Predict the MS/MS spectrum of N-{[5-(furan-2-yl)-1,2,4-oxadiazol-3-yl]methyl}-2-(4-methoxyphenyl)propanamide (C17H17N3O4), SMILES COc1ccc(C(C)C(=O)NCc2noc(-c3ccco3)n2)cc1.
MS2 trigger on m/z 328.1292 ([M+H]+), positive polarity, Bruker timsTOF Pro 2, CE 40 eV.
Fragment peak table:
strong (>30%): 135.081
medium (5-30%): 105.071 103.055
weak (<5%): 120.058 79.055 77.039
Ion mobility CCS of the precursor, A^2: 178.9
